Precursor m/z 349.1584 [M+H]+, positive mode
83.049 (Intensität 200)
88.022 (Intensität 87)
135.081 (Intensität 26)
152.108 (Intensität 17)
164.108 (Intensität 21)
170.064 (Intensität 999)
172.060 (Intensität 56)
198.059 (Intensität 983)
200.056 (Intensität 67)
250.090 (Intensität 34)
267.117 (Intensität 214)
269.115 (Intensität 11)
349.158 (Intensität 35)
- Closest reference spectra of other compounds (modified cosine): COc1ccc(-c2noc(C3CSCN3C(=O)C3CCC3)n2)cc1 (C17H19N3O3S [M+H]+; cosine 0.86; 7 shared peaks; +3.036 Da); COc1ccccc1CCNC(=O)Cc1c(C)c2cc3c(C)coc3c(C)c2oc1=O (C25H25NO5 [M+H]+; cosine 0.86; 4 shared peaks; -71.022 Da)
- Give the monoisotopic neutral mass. 348.1508
- Determine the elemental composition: C18H24N2O3S
- Exercise: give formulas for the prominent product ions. 267.117 C13H19N2O2S+, 198.059 C9H12NO2S+, 170.064 C8H12NOS+
- Report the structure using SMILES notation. c1(OC)ccc(CCNC(=O)C2CSCN2C(=O)C2CCC2)cc1
- Title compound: 3-cyclobutanecarbonyl-N-[2-(4-methoxyphenyl)ethyl]-1,3-thiazolidine-4-carboxamide
- Which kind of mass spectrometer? Bruker timsTOF Pro 2
- Collision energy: 20 eV
- CCS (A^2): 177.7
